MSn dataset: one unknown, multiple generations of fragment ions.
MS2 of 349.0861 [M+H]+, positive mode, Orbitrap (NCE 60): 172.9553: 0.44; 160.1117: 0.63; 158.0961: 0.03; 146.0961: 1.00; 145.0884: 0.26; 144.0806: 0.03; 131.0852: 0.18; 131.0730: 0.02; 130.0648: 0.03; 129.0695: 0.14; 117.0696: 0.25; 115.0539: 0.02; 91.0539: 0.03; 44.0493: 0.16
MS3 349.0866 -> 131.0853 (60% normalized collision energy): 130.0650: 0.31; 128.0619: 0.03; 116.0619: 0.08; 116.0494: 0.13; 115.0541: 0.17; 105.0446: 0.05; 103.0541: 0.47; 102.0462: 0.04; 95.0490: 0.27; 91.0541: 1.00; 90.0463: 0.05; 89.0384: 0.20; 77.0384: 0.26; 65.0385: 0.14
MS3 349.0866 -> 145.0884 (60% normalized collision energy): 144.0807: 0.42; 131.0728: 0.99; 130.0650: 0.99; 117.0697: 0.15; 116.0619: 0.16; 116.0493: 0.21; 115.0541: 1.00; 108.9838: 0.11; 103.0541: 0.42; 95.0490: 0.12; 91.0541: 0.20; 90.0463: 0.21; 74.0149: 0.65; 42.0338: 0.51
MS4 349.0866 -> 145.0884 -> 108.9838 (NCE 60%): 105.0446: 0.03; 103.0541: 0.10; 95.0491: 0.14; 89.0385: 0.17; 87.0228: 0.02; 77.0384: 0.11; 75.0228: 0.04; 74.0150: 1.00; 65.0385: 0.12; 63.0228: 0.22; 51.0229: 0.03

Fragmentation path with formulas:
C18H19Cl2N2O+ -(C8H8Cl2N2O)-> C10H11+
C18H19Cl2N2O+ -(C8H8Cl2NO)-> C10H11N+
1. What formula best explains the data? C18H18Cl2N2O
2. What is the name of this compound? BPR1M97
3. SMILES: CN1CCc2ccccc2C1CNC(=O)c1ccc(Cl)c(Cl)c1
